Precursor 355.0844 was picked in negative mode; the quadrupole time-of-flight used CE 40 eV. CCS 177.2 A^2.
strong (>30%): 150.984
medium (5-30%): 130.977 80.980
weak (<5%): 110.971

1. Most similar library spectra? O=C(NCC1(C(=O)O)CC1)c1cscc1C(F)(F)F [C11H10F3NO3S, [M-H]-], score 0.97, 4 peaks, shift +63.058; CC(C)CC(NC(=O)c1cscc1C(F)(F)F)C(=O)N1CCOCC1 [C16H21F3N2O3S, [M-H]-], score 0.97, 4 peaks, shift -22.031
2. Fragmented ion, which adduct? [M-H]-
3. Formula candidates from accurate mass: C15H15F3N4OS (-0.5 ppm), C10H18F5N2O4P (-2.1 ppm), C12H13F5N4O3 (+2.5 ppm), C9H17F5N4O3S (-7.0 ppm), C11H21ClF4N2O2S (-8.9 ppm); 113 CHNOPSFCl formulas within 10 ppm
4. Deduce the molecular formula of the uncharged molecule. C15H15F3N4OS
5. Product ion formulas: 150.984 C5H2F3S-, 130.977 C5HF2S-, 80.980 C4HS-
6. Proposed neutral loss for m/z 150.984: C10H12N4O
7. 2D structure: O=C(NCC1CCCN1c1cccnn1)c1cscc1C(F)(F)F
